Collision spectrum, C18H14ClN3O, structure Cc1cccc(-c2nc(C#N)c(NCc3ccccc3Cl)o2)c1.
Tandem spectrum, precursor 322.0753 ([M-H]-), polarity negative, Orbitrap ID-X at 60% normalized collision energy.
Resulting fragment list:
mass: 106.0040; y: 100; annotation: C4N3O-
mass: 197.0585; y: 63; annotation: C11H7N3O-
mass: 41.9980; y: 7
mass: 170.0477; y: 4
